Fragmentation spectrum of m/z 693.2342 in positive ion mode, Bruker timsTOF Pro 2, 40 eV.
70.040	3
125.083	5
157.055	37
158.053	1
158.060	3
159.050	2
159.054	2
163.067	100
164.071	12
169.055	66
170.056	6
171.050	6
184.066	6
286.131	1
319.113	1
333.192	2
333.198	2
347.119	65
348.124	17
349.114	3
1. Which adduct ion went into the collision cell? [2M+H]+
2. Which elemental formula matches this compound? C14H15FN8S
3. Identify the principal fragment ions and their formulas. 347.119 C14H16FN8S+, 169.055 C6H9N4S+, 157.055 C5H9N4S+, 125.083 C5H9N4+
4. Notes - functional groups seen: thioether, benzene ring, aryl fluoride
5. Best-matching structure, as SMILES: Cc1ccc(F)c(-n2nnnc2CSc2nnc(N)n2C2CC2)c1
